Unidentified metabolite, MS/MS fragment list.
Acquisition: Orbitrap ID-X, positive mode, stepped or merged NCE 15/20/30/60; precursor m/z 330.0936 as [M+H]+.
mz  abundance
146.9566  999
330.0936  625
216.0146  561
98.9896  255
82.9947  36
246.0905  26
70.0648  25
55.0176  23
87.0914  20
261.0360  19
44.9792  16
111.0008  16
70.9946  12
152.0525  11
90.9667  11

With [M+H]+ as the ion type, we get M = 330.0936 - 1.0073 = 329.0863.
5 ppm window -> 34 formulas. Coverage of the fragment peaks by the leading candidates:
C8H20ClN7OS2 +1.2 ppm, 99%
C13H19N3O3S2 -1.4 ppm, 100%
C9H16FN3O9 -2.2 ppm, 81%
C11H19ClF2N3O2P -2.5 ppm, 82%
Top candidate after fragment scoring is C13H19N3O3S2 at -1.4 ppm with RDBE 6.
Here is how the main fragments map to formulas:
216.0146 C8H10NO2S2+, loss of C5H10N2O
146.9566 C4H3O2S2+, loss of C9H17N3O
82.9947 C4H3S+, loss of C9H17N3O3S
Cleaved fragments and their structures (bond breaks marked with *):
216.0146 *C1CCCN1S(=O)(=O)c1cccs1
146.9566 *S(=O)(=O)c1cccs1
82.9947 *c1cccs1
Answer: C13H19N3O3S2, O=C(C1CCCN1S(=O)(=O)c1cccs1)N1CCNCC1
